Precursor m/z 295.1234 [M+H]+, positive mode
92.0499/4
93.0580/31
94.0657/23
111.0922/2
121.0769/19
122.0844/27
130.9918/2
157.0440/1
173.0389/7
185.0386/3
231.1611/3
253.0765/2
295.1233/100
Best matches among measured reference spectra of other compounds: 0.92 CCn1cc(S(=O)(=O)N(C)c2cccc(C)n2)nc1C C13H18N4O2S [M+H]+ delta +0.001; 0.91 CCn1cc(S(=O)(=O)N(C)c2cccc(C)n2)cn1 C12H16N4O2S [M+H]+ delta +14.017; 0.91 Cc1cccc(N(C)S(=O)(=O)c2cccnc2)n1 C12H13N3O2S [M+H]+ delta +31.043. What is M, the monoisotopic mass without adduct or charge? 294.1150. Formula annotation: C13H18N4O2S. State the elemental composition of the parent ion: C13H19N4O2S+. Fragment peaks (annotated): 173.0389 C6H9N2O2S+, 122.0844 C7H10N2+, 121.0769 C7H9N2+, 94.0657 C6H8N+, 93.0580 C6H7N+. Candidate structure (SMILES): Cc1cccc(N(C)S(=O)(=O)c2cn(C(C)C)cn2)n1. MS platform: Bruker timsTOF Pro 2. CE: 20/40/60 eV combined. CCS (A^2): 165.2.
